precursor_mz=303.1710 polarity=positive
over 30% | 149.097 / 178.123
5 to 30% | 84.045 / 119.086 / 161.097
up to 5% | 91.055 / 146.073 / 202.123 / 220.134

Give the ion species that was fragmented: [M+H]+
MolecularFormula: C17H22N2O3
Which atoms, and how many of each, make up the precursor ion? C17H23N2O3+
Annotated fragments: 220.134 C13H18NO2+, 202.123 C13H16NO+, 178.123 C11H16NO+, 161.097 C11H13O+, 149.097 C10H13O+, 119.086 C9H11+, 91.055 C7H7+, 84.045 C4H6NO+
DBE: 8
Structure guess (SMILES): COc1cccc2c1CCN(C(=O)CC1CCC(=O)N1)CC2
MS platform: Bruker timsTOF Pro 2
CE: 40 eV
